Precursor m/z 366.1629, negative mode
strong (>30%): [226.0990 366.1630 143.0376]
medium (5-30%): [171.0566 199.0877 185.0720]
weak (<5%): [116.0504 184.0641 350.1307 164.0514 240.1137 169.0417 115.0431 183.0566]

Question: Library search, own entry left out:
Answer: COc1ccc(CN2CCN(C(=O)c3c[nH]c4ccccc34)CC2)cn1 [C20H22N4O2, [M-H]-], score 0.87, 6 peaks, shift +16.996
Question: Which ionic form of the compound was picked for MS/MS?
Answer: [M-H]-
Question: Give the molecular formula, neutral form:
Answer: C21H22FN3O2
Question: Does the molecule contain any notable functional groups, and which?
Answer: amide; methoxy; tertiary amine; benzene ring; indole; piperazine; aryl fluoride
Question: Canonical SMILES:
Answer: COc1ccc(CN2CCN(C(=O)c3c[nH]c4ccccc34)CC2)cc1F
Question: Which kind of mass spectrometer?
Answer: Bruker timsTOF Pro 2
Question: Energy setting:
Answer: 40 eV
Question: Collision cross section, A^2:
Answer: 199.1
